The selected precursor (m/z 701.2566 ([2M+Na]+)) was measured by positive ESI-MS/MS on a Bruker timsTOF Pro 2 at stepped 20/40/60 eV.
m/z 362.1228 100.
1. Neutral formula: C17H17N5O3
2. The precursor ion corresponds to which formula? C34H34N10NaO6+
3. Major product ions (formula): 362.1228 C17H17N5NaO3+
